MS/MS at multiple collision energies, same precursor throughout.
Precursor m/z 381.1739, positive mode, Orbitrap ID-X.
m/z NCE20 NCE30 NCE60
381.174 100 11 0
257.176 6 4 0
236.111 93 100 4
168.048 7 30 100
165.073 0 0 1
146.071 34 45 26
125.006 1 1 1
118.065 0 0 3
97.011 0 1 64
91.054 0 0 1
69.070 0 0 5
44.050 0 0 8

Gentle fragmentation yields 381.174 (C21H25N4OS+) as the main ion, while stronger fragmentation makes 168.048 (C8H10NOS+) the main ion.
1. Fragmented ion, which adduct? [M+H]+
2. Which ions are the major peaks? 236.111 C13H18NOS+; 168.048 C8H10NOS+; 146.071 C8H8N3+; 97.011 C5H5S+
3. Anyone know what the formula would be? C21H24N4OS
4. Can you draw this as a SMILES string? O=C(Cc1cccs1)N(CCn1ccc(-c2ccncc2)n1)C1CCCC1
